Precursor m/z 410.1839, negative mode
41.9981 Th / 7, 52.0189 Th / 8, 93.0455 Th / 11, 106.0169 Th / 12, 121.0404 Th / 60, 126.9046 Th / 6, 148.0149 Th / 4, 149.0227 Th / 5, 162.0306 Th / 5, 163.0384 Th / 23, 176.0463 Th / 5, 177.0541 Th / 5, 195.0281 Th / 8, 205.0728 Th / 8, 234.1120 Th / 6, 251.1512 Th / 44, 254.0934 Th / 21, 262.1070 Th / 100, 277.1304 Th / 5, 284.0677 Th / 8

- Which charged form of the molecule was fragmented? [M-H]-
- Neutral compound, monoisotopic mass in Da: 411.1907
- State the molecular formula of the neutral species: C21H25N5O4
- What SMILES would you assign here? Cc1ccc(-n2c(=O)[nH]c3c(C(=O)NCCN4CCOCC4)cn(C)c3c2=O)cc1
- Instrument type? Orbitrap ID-X
- Energy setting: 60% (normalized)
